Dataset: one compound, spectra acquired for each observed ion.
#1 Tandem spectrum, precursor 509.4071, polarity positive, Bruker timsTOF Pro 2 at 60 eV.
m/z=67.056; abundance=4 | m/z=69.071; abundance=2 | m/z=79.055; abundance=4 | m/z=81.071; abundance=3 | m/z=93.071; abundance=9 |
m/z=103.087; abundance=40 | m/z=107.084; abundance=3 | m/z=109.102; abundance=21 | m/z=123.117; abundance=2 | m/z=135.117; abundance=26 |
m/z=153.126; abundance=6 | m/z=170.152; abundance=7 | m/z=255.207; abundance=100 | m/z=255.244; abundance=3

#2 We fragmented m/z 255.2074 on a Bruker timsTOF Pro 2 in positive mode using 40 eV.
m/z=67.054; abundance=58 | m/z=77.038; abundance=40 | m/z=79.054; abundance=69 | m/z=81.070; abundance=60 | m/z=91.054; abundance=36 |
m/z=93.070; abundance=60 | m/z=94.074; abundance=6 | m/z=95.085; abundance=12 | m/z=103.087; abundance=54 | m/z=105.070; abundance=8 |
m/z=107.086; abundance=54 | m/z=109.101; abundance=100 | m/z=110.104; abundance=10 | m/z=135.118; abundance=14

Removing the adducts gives 254.1999 from 509.4071 as [2M+H]+; 254.2001 from 255.2074 as [M+H]+.
1. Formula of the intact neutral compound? C14H26N2O2
2. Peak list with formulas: from the [2M+H]+ precursor, 255.207 C14H27N2O2+, 135.117 C10H15+, 109.102 C8H13+, 103.087 C4H11N2O+, 93.071 C7H9+
3. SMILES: CC(C)NC(=O)NC1CCC2(CCOCC2)CC1
